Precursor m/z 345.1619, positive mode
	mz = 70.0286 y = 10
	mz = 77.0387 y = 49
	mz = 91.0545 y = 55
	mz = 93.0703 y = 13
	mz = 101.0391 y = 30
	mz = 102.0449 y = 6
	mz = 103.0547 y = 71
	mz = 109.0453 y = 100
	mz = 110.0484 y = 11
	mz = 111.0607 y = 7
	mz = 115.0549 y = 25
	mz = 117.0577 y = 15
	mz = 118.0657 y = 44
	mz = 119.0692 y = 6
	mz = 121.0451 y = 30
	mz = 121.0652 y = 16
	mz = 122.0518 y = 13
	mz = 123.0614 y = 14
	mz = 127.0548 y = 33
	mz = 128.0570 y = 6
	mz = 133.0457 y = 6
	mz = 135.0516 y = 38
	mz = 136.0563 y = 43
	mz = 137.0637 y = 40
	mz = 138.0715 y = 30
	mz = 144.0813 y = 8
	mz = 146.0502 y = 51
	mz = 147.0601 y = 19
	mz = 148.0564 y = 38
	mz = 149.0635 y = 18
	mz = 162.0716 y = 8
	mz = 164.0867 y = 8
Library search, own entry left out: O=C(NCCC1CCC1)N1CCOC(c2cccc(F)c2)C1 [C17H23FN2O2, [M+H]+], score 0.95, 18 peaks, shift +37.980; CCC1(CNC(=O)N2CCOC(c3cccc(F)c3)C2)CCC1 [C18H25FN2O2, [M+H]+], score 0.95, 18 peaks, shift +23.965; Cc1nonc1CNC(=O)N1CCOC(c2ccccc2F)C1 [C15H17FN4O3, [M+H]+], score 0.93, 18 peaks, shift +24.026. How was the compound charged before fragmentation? [M+H]+. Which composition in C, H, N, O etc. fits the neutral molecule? C19H21FN2O3. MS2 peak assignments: 148.0564 C9H7FN+; 137.0637 C8H8FN+; 136.0563 C8H7FN+; 127.0548 C7H8FO+; 109.0453 C7H6F+; 103.0547 C8H7+; 91.0545 C7H7+; 77.0387 C6H5+. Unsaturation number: 10. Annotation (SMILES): O=C(NCCc1cccc(O)c1)N1CCOC(c2cccc(F)c2)C1. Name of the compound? 2-(3-fluorophenyl)-N-[2-(3-hydroxyphenyl)ethyl]morpholine-4-carboxamide. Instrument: Bruker timsTOF Pro 2. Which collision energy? 60 eV. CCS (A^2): 180.6.
